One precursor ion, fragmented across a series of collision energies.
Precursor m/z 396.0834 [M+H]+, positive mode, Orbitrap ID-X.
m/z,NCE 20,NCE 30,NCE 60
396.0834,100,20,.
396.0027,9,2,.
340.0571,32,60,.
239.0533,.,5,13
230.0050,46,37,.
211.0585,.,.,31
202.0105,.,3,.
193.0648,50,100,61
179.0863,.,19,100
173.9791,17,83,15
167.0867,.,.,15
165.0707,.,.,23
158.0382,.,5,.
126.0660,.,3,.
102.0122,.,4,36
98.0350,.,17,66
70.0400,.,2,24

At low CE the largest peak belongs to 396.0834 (C20H18N3O2S2+); by high CE, 179.0863 (C14H11+) is largest.
fragments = 340.0571 C17H14N3OS2+, 239.0533 C15H11OS+, 230.0050 C7H8N3O2S2+, 211.0585 C14H11S+, 193.0648 C14H9O+, 179.0863 C14H11+, 173.9791 C4H4N3OS2+, 102.0122 C2H4N3S+
formula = C20H17N3O2S2
smiles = CCC(=O)Nc1nnc(SCC(=O)c2ccc3c(c2)Cc2ccccc2-3)s1
name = N-(5-{[2-(9H-fluoren-2-yl)-2-oxoethyl]sulfanyl}-1,3,4-thiadiazol-2-yl)propanamide
